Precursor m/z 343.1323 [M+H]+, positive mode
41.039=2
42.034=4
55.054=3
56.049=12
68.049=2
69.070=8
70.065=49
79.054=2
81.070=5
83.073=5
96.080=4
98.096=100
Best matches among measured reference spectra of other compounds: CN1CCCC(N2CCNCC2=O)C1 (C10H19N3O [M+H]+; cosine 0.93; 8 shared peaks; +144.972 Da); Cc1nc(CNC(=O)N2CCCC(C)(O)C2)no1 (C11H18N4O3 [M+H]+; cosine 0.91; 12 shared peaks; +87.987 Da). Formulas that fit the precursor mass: C15H22N2O5S (+0.2 ppm), C18H27ClS2 (+2.2 ppm), C15H20ClFN4O2 (-2.5 ppm); 38 CHNOPSFCl formulas within 5 ppm. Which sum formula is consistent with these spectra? C15H22N2O5S. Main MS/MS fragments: 98.096 C6H12N+; 70.065 C4H8N+; 56.049 C3H6N+. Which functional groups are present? ester; methoxy; secondary amine; sulfonamide; benzene ring; piperidine. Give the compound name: methyl 2-methoxy-4-[(2-methylpiperidin-3-yl)sulfamoyl]benzoate. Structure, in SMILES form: COC(=O)c1ccc(S(=O)(=O)NC2CCCNC2C)cc1OC. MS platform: Orbitrap ID-X. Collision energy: NCE 60%.
